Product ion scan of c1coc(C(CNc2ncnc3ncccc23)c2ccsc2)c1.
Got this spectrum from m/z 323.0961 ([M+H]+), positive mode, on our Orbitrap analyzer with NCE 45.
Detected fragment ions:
159.0664	100	C8H7N4+
160.0741	54	C8H8N4+
115.0541	35
147.0664	29	C7H7N4+
149.0418	23	C9H9S+
177.0368	17	C10H9OS+
131.0478	14	C7H5N3+
135.0261	8	C8H7S+
228.0590	7
134.0183	7	C8H6S+
255.0698	7	C13H11N4S+
159.0262	6	C10H7S+
116.0620	4
323.0960	4	C17H15N4OS+
238.0434	3	C13H8N3S+
132.0557	2	C7H6N3+
